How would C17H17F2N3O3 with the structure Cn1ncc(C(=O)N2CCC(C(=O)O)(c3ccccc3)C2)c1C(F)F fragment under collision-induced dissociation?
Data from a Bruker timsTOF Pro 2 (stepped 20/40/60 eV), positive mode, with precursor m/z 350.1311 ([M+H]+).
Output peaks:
above 30% of base peak	159.037 [C6H5F2N2O+]
5-30%	141.046 [C6H6FN2O+],146.097 [C10H12N+],304.127 [C16H16F2N3O+],330.126 [C17H17FN3O3+],350.132 [C17H18F2N3O3+]
below 5%	109.040,119.024 [C6H3N2O+],120.056,131.042 [C5H5F2N2+],139.031 [C6H4FN2O+],284.121
